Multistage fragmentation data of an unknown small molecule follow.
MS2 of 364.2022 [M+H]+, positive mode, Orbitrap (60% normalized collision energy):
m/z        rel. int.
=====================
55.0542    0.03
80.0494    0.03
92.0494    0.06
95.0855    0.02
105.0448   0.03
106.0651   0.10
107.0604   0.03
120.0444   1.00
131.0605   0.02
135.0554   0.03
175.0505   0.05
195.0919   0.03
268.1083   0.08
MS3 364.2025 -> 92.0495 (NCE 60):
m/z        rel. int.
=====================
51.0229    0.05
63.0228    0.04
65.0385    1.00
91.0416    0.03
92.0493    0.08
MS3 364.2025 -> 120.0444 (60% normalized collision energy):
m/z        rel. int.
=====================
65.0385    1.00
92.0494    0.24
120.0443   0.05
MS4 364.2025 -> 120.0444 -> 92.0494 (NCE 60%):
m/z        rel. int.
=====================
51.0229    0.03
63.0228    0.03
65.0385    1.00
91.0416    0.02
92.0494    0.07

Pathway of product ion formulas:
C22H26N3O2+ -(C16H20N2O2)-> C6H6N+
C22H26N3O2+ -(C15H20N2O)-> C7H6NO+ -(CO)-> C6H6N+
- Molecular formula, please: C22H25N3O2
- Proper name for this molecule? 4-(CYCLOHEXYLMETHYL)-1-PHENYL-3-(PYRIDIN-3-YL)PIPERAZINE-2,5-DIONE
- Proposed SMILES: C1CCCC(CN2C(=O)CN(c3ccccc3)C(=O)C2c2cccnc2)C1
